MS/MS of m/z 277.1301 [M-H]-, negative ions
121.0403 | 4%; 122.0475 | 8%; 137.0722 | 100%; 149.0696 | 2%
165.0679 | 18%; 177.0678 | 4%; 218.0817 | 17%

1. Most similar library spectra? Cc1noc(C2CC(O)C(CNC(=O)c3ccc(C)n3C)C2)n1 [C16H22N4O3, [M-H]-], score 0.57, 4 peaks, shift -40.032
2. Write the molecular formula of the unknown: C13H18N4O3
3. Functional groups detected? methoxy, pyrimidine
4. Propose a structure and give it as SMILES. COC(C)c1noc(Cn2cnc(C(C)C)cc2=O)n1
5. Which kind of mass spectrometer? Bruker timsTOF Pro 2
6. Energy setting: 20/40/60 eV combined
7. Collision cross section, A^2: 170.8
